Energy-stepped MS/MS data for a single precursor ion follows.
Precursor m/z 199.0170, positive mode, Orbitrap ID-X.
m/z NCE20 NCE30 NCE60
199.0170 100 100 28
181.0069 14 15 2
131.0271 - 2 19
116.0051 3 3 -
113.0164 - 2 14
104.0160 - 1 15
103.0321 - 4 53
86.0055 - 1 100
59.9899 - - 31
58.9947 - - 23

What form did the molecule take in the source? [M+H]+
Can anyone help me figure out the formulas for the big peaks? 181.0069 C7H5N2O2S+; 113.0164 C4H5N2S+; 58.9947 C2H3S+
Anyone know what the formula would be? C7H6N2O3S
Best-matching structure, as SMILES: O=C(O)c1cnc2n(c1=O)CCS2
